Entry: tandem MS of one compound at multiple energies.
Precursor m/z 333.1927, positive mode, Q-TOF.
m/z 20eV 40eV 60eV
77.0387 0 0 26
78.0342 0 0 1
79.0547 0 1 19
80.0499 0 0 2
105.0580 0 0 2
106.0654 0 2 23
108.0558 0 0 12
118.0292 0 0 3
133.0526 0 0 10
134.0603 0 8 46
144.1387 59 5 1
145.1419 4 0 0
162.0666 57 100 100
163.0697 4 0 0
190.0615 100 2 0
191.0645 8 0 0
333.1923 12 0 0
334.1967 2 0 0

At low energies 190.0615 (C9H8N3O2+) dominates the spectrum; 162.0666 (C8H8N3O+) does so at high energies.
1. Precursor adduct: [M+H]+
2. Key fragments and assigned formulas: 190.0615 C9H8N3O2+; 162.0666 C8H8N3O+; 144.1387 C8H18NO+; 134.0603 C8H8NO+; 108.0558 C5H6N3+; 106.0654 C7H8N+; 79.0547 C6H7+
3. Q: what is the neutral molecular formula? C17H24N4O3
4. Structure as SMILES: Cc1[nH]c2ccnn2c(=O)c1CC(=O)N1CCOCC1CC(C)C
